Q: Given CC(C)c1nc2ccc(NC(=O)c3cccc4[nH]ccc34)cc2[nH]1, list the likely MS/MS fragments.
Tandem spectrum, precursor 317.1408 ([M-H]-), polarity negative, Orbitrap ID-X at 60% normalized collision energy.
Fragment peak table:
115.0425, 33
116.0504, 865
131.0486, 87
141.0456, 25
158.0357, 21
158.0721, 91
159.0799, 62
173.0955, 156
174.1033, 1000
184.0513, 32
184.0876, 23
185.0592, 43
200.0826, 340
301.1093, 101
317.1408, 35
